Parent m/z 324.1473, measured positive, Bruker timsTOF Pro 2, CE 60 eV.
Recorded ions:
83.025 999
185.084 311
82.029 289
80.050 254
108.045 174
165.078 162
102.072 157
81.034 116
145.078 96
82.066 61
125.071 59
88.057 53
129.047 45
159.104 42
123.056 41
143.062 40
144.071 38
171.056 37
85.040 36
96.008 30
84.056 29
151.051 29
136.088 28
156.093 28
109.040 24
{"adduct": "[M+H]+", "formula": "C14H18FN5O3", "name": "3-{[(2S,4S)-4-fluoro-1-(5-methyl-1,3,4-oxadiazol-2-yl)pyrrolidin-2-yl]methyl}-1-[(furan-3-yl)methyl]urea", "smiles": "Cc1nnc(N2CC(F)CC2CNC(=O)NCc2ccoc2)o1"}
